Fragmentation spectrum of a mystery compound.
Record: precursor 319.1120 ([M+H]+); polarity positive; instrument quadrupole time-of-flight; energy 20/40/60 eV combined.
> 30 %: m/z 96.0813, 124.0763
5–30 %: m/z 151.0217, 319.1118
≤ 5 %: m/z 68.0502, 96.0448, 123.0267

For [M+H]+ the neutral molecule weighs 319.1120 - 1.0073 = 318.1047.
Considering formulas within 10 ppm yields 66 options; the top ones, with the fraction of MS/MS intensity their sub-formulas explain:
C9H18N8OS2 +0.7 ppm, 100%
C11H13F3N6O2 -1.5 ppm, 100%
C16H18N2O3S +2.9 ppm, 100%
C14H15FN6S -4.9 ppm, 100%
C8H14F4N6O3 -5.1 ppm, 100%
Equally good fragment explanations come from C16H18N2O3S and C9H18N8OS2. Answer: C16H18N2O3S, with +2.9 ppm error and RDBE 9.
The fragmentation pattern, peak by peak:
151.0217 C8H7OS+, loss of C8H12N2O2
124.0763 C7H10NO+, loss of C9H9NO2S
96.0813 C6H10N+, loss of C10H9NO3S
Pretty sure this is O=C(NC1CC(=O)N(C2CC2)C1)C1CSc2ccccc2O1 - formula checks out as C16H18N2O3S.
